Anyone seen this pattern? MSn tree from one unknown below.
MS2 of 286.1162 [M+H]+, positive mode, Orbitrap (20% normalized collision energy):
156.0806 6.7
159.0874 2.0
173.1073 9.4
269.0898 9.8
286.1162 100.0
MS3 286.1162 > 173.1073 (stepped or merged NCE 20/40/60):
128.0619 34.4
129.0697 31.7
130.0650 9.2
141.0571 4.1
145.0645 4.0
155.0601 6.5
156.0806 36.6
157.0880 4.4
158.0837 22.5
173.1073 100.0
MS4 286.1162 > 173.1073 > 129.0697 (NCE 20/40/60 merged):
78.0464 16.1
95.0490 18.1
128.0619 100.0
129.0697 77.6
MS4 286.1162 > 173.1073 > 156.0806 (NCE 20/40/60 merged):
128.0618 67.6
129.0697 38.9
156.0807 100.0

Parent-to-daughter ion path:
C13H15F3N3O+ -(C2H2F3NO)-> C11H13N2+ -(CH4N2)-> C10H9+
C13H15F3N3O+ -(C2H2F3NO)-> C11H13N2+ -(H3N)-> C11H10N+
{"formula": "C13H14F3N3O", "smiles": "C(=O)(N1CC2CC(C1)c1cc(N)c(N)cc12)C(F)(F)F"}
